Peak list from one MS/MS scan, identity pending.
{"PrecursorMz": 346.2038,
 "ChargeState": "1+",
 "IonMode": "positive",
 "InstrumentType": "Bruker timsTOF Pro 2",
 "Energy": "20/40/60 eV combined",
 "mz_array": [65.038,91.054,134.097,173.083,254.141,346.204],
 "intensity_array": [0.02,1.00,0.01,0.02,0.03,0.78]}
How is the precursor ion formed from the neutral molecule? [M+H]+
Candidate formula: C21H23N5
SMILES: N#Cc1nccnc1N1CC2CCC1C1CN(Cc3ccccc3)CC21
Name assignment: 3-{4-benzyl-4,8-diazatricyclo[5.2.2.0,2,6]undecan-8-yl}pyrazine-2-carbonitrile
